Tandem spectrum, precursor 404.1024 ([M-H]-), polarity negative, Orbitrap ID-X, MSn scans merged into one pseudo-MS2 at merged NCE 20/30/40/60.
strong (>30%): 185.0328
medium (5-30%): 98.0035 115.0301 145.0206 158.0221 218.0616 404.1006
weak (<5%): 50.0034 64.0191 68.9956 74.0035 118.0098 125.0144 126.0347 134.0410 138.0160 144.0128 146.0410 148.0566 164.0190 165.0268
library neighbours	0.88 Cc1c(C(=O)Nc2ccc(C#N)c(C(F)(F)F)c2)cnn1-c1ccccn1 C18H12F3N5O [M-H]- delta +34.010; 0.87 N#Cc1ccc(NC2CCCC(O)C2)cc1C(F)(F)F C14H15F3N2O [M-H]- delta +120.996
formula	C20H15F4N3O2
precursor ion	C20H14F4N3O2-
name	(R)-UT-155
smiles	CC(O)(Cn1ccc2cc(F)ccc21)C(=O)Nc1ccc(C#N)c(C(F)(F)F)c1
